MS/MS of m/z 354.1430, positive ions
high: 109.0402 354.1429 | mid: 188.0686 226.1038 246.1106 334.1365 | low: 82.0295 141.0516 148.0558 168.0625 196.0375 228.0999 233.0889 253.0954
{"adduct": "[M+H]+", "neutral_mass": "353.1351", "candidate_formulas": "C10H18F3N9S (-0.2 ppm), C17H18F3N3O2 (+1.7 ppm), C11H20FN5O7 (+3.0 ppm), C19H25ClFNS (-6.5 ppm), C16H24N3O2PS (+8.6 ppm); 70 CHNOPSFCl formulas within 10 ppm", "formula": "C17H18F3N3O2", "neutral_losses": "FH (hydrogen fluoride) to 334.1365", "smiles": "Cc1[nH]ncc1C(=O)N1CC(c2cccc(C(F)(F)F)c2)OCC1C", "instrument": "Bruker timsTOF Pro 2", "collision_energy": "stepped 20/40/60 eV", "ccs": "174.7"}
